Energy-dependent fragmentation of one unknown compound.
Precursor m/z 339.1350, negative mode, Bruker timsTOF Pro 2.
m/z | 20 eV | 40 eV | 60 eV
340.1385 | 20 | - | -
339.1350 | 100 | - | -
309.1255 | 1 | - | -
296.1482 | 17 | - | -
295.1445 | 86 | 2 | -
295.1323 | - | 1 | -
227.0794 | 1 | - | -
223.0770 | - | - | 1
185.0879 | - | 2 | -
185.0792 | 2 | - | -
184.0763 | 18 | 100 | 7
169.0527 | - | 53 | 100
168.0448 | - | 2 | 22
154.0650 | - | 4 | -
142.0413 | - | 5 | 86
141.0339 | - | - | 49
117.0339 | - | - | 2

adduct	[M-H]-
formula	C19H20N2O4
smiles	COc1ccc(-c2cncc(C(=O)N3CCC(C)(C(=O)O)C3)c2)cc1
name	1-[5-(4-methoxyphenyl)pyridine-3-carbonyl]-3-methylpyrrolidine-3-carboxylic acid
